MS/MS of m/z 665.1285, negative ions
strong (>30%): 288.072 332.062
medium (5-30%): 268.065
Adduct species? [2M-H]-. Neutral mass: 333.0682. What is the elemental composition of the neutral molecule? C13H16FNO6S. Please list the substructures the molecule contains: carboxylic acid; methoxy; sulfonamide; benzene ring; pyrrolidine; aryl fluoride. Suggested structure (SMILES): COc1ccc(S(=O)(=O)N2CCC(OC)(C(=O)O)C2)c(F)c1. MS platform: Bruker timsTOF Pro 2. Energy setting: 40 eV. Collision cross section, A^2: 228.2.
